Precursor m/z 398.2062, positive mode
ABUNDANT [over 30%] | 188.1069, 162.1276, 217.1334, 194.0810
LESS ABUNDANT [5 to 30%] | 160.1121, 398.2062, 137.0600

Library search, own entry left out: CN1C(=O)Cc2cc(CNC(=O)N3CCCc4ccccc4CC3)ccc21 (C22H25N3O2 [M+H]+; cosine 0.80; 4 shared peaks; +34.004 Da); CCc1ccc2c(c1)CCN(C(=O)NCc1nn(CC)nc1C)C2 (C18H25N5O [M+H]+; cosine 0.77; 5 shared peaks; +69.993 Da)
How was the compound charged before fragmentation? [M+H]+
Neutral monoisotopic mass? 397.2002
Which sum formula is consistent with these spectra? C22H27N3O4
Please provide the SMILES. COc1cc(CNC(=O)N2CCCC2Cc2ccccc2)ccc1OCC(N)=O
Instrument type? Orbitrap ID-X
Energy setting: 20% (normalized)
